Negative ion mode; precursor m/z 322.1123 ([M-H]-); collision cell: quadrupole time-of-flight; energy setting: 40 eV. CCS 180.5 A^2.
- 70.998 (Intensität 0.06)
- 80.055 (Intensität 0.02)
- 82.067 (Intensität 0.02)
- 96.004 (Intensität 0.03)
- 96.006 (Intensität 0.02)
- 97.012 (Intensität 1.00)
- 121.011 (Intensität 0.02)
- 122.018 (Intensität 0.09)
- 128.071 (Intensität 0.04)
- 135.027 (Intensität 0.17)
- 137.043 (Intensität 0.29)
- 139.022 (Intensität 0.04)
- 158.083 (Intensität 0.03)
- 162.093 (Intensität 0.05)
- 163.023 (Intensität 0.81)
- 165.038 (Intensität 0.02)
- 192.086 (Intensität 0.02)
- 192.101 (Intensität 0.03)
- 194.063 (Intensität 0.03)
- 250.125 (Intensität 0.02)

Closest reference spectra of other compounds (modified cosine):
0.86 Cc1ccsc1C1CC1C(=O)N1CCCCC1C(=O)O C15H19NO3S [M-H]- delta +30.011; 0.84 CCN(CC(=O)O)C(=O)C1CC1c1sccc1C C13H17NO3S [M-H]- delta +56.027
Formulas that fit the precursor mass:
C16H21NO4S (+1.4 ppm), C11H19ClF5N3 (+2.5 ppm), C16H18FNO5 (+8.3 ppm), C12H23ClN3O3P (+9.3 ppm); 45 CHNOPSFCl formulas within 10 ppm
Formula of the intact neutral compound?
C16H21NO4S
Formula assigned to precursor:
C16H20NO4S-
Annotated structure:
OC(=O)CN(C(=O)C1CC1c1sccc1C)C1CCOCC1
